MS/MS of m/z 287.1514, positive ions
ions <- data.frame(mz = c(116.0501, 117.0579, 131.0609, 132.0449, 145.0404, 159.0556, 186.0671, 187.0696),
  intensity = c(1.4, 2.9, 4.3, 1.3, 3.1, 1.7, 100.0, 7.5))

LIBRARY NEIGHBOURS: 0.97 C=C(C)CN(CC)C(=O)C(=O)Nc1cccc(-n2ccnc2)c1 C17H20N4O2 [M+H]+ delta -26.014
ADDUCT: [M+H]+
FORMULA: C15H18N4O2
FRAGMENTS: 186.0671 C10H8N3O+; 145.0404 C8H5N2O+; 131.0609 C8H7N2+
SMILES: c1cn(-c2cccc(NC(=O)C(=O)N(C)C(C)C)c2)cn1
INSTRUMENT: Bruker timsTOF Pro 2
COLLISION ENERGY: 40 eV
